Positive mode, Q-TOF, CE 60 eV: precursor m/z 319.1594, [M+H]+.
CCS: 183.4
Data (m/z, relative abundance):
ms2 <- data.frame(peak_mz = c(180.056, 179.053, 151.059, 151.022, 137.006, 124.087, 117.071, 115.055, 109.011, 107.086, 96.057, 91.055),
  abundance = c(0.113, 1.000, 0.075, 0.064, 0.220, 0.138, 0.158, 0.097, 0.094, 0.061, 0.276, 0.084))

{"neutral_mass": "318.1514", "fragments": "179.053 C10H11OS+; 137.006 C7H5OS+; 124.087 C6H10N3+; 109.011 C6H5S+; 96.057 C4H6N3+", "formula": "C16H22N4OS", "rdbe": "8", "name": "N-[2-(4-ethyl-4H-1,2,4-triazol-3-yl)ethyl]-5-methyl-4,5,6,7-tetrahydro-1-benzothiophene-2-carboxamide", "smiles": "CCn1cnnc1CCNC(=O)c1cc2c(s1)CCC(C)C2"}
